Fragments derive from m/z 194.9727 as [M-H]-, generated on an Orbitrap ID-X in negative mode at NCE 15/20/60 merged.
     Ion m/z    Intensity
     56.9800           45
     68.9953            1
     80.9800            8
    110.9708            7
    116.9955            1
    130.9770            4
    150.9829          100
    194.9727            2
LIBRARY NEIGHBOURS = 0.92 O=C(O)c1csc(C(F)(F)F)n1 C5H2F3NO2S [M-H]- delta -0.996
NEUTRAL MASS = 195.9806
FORMULA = C6H3F3O2S
RDBE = 4
CLASS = Thiophenes / Thiophene carboxylic acids and derivatives
SMILES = O=C(O)c1ccc(C(F)(F)F)s1
NAME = 5-(trifluoromethyl)thiophene-2-carboxylic acid
